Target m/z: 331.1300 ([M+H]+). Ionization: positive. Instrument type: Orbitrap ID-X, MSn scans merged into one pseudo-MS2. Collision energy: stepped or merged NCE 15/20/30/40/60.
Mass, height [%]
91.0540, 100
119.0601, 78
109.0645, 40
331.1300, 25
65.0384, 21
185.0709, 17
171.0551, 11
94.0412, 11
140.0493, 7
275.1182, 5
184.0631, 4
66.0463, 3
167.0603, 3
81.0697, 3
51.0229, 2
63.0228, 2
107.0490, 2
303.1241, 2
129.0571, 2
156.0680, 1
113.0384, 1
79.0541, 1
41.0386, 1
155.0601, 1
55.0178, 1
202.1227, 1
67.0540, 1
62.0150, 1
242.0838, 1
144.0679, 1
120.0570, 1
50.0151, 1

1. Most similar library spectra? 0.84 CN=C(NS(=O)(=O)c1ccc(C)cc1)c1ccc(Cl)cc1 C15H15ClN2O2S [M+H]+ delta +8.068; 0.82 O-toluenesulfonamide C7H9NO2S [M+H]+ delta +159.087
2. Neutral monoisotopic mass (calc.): 330.1229
3. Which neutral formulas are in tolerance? C18H14N6O (-0.6 ppm), C18H22N2S2 (+0.9 ppm), C12H24FO7P (-5.0 ppm); 30 CHNOPSFCl formulas within 5 ppm
4. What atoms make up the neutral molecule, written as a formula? C18H14N6O
5. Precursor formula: C18H15N6O+
6. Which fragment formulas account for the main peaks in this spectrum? 171.0551 C10H7N2O+, 91.0540 C7H7+
7. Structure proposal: c1(C)ccc(-n2nnc(C(=O)Nc3cccc4ncccc34)n2)cc1
